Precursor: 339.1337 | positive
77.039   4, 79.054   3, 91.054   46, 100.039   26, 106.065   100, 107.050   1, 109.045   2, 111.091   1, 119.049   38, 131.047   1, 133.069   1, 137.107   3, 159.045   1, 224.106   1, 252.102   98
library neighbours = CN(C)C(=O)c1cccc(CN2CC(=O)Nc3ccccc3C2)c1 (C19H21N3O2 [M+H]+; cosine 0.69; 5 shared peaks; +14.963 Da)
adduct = [M+H]+
candidate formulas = C19H18N2O4 (-0.7 ppm), C11H20ClFN6O3 (-1.5 ppm), C16H19FN2O5 (-4.1 ppm), C17H23FN2S2 (-6.6 ppm), C19H18F4O (-8.7 ppm); 72 CHNOPSFCl formulas within 10 ppm
formula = C19H18N2O4
diagnostic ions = 91.054 = benzyl/tropylium, 77.039 = phenyl
smiles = O=C(Nc1ccc(CN2CCOC2=O)cc1)C1Cc2ccccc2O1
instrument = Bruker timsTOF Pro 2
collision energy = 20/40/60 eV combined
ccs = 182.2
